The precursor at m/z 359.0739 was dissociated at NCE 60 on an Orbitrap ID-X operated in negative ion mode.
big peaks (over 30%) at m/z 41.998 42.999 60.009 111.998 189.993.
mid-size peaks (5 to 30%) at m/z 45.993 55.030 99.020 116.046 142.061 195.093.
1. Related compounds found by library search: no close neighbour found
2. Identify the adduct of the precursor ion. [M-H]-
3. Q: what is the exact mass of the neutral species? 360.0815
4. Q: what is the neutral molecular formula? C14H19BCl2N2O4
5. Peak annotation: 55.030 C2H3N2-; 42.999 BO2-; 41.998 CNO-
